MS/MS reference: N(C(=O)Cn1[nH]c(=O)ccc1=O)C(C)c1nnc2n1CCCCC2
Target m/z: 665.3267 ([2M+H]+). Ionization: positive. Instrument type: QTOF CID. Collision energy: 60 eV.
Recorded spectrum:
BIG PEAKS (> 30 %):
221.141 [C11H17N4O+]
MID-SIZE PEAKS (5–30 %):
138.103 [C7H12N3+], 145.098, 150.103 [C8H12N3+], 164.119 [C9H14N3+], 181.145 [C9H17N4+], 193.109 [C9H13N4O+], 333.168 [C15H21N6O3+]
SMALL PEAKS (≤ 5 %):
153.030 [C6H5N2O3+], 206.117
